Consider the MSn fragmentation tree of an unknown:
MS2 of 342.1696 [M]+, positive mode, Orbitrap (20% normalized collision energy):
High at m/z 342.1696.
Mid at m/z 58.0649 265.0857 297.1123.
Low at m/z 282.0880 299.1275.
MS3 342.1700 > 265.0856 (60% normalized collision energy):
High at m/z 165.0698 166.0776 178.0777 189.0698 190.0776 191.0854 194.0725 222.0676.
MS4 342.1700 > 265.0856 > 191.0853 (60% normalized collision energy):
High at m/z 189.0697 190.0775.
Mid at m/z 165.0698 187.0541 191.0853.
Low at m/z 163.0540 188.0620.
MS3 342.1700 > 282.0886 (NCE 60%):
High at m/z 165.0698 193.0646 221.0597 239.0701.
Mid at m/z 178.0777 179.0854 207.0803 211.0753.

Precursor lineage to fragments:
C20H24NO4+ -(C3H11NO)-> C17H13O3+
C20H24NO4+ -(C3H10N)-> C17H14O4+
Question: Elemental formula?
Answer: C20H24NO4+
Question: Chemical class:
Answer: Alkaloids and derivatives > Aporphines
Question: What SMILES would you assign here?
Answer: COc1ccc2c(c1O)-c1c(O)c(OC)cc3c1C(C2)[N+](C)(C)CC3
Question: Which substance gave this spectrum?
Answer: Magnoflorine
Question: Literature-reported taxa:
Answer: Thalictrum minus, Phellodendron amurense, Zanthoxylum nitidum and others
